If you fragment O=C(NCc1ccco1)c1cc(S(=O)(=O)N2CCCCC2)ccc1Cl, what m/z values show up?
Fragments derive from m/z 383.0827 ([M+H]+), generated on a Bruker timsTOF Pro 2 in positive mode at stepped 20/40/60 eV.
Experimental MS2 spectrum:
81.034: 1.00 (C5H5O+)
84.081: 0.08 (C5H10N+)
111.000: 0.03 (C6H4Cl+)
138.995: 0.16 (C7H4ClO+)
153.982: 0.02
154.990: 0.07
202.957: 0.09 (C7H4ClO3S+)
238.064: 0.03
286.030: 0.61 (C12H13ClNO3S+)
315.057: 0.04 (C13H16ClN2O3S+)
383.083: 0.05 (C17H20ClN2O4S+)
